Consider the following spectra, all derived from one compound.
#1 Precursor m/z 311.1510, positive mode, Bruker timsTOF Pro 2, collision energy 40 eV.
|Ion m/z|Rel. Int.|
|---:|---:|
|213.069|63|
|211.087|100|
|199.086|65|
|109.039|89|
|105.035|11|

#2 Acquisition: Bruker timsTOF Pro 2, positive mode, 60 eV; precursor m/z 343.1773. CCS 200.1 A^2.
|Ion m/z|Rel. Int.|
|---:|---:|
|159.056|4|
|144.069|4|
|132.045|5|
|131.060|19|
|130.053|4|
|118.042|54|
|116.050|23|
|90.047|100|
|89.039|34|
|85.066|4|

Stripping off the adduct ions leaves 342.1699 from 311.1510 as [M+H-CH3OH]+, 342.1700 from 343.1773 as [M+H]+.
Based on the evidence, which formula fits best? C18H22N4O3
Assign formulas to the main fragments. from the [M+H-CH3OH]+ precursor, 211.087 C13H11N2O+; 199.086 C12H11N2O+; 109.039 C5H5N2O+
Annotation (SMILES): COC1(c2noc(-c3ccc(CN4CCNC(=O)C4)cc3)n2)CCC1
